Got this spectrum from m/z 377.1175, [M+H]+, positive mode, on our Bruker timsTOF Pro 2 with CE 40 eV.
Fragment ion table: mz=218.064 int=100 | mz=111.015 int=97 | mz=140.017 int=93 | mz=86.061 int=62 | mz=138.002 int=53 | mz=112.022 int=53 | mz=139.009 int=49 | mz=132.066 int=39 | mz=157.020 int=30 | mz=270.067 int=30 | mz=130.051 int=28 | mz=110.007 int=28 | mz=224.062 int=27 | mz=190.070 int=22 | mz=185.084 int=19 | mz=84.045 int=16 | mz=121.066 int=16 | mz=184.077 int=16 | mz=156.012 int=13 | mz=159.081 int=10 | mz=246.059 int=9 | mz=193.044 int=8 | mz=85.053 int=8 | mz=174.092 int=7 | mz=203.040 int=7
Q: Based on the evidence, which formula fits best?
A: C18H20N2O5S
Q: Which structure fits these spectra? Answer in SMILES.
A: Cc1ccc(OCc2nc(CC(=O)N3CCOCC3C(=O)O)cs2)cc1
